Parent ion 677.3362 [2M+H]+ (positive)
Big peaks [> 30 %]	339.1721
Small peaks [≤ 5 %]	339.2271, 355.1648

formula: C17H23FN2O4
instrument: Bruker timsTOF Pro 2
collision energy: 20 eV
ccs: 251.2
